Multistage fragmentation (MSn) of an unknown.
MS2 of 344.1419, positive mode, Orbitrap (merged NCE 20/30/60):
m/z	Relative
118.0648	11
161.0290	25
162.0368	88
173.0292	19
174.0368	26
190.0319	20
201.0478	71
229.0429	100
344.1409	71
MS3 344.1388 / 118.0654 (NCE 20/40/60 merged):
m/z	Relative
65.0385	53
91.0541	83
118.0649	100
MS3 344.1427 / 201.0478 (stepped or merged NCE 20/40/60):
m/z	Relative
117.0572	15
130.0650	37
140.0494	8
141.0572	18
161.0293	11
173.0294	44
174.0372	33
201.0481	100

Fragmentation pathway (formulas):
C18H22N3O2S+, minus C10H14N2O2S gives C8H8N+
C18H22N3O2S+, minus C7H13NO2 gives C11H9N2S+
How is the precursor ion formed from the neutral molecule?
[M+H]+
Give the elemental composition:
C18H21N3O2S
Structure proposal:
CC1CN(C(=O)Cn2cc(SCC#N)c3ccccc32)CC(C)O1
